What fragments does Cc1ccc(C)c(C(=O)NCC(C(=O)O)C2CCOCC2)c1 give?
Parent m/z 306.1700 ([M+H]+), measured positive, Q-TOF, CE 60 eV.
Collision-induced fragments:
{"peak_list": [[133.0649, 23], [105.0704, 100], [103.0546, 41], [79.0546, 39], [77.0388, 29]]}
CCS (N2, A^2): 174.4
